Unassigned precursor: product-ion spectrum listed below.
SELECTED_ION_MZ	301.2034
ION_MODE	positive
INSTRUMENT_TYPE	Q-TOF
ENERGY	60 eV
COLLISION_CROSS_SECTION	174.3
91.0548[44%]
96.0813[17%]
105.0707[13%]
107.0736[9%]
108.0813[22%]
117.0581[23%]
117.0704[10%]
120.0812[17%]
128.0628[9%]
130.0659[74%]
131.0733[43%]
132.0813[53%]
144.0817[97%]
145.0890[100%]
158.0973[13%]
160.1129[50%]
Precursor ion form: [M+H]+. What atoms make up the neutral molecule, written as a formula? C17H24N4O. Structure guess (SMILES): CCc1nnc(CN2CCC(Nc3cccc(C)c3)CC2)o1. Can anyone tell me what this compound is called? 1-[(5-ethyl-1,3,4-oxadiazol-2-yl)methyl]-N-(3-methylphenyl)piperidin-4-amine.
